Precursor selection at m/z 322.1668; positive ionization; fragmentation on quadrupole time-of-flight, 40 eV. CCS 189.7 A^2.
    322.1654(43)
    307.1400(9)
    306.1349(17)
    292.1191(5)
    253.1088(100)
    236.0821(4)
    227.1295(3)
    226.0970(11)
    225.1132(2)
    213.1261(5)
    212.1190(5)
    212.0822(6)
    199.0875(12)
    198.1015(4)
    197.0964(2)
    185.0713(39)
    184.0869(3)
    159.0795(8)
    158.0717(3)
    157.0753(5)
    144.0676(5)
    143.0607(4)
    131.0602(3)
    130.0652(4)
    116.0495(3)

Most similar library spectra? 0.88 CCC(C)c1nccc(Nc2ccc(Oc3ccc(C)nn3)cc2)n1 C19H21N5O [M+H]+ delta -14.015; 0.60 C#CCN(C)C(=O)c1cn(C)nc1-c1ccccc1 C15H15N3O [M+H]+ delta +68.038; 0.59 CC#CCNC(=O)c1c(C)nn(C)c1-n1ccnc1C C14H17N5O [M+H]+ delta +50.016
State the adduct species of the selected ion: [M+H]+
Candidate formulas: C18H19N5O (+1.8 ppm), C15H20FN5O2 (-1.8 ppm), C10H23N7O3S (+3.8 ppm), C15H25F2NO2S (+6.6 ppm); 27 CHNOPSFCl formulas within 10 ppm
Composition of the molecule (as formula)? C18H19N5O
Elemental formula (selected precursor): C18H20N5O+
Assigned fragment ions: 306.1349 C17H16N5O+; 199.0875 C12H11N2O+; 185.0713 C11H9N2O+
Report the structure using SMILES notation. Cc1ccc(Oc2ccc(Nc3ccnc(C(C)C)n3)cc2)nn1
Compound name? N-{4-[(6-methylpyridazin-3-yl)oxy]phenyl}-2-(propan-2-yl)pyrimidin-4-amine
